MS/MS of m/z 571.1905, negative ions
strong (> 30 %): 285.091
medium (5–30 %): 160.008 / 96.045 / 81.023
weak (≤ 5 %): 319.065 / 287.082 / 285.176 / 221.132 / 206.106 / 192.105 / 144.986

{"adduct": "[2M-H]-", "formula": "C12H18N2O4S", "smiles": "CNS(=O)(=O)c1ccc(C(=O)NCC2(C)CCC2)o1", "instrument": "Bruker timsTOF Pro 2", "collision_energy": "20/40/60 eV combined", "ccs": "222.1"}
